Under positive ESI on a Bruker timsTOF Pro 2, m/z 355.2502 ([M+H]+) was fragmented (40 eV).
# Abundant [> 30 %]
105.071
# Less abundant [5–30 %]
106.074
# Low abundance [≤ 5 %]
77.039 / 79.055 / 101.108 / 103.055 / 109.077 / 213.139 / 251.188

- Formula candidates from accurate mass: C21H30N4O (+2.7 ppm), C15H32F2N4O3 (-3.7 ppm), C13H34N6O3S (+4.6 ppm), C17H36ClFN2O2 (-5.7 ppm), C20H34O5 (+6.5 ppm); 21 CHNOPSFCl formulas within 10 ppm
- From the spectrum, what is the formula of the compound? C21H30N4O
- SMILES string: Cc1ccc(Cn2nc(C)c(CCC(=O)N3CCC(CN)C3)c2C)cc1
